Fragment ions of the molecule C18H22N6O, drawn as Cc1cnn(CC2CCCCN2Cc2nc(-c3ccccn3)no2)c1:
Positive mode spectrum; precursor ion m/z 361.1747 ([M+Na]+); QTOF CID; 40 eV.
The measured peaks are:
**above 30% of base peak** 110.0965 [C7H12N+]
**5-30%** 82.0651 [C5H8N+], 192.1503 [C11H18N3+]
**below 5%** 192.1449
CCS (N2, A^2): 183.4
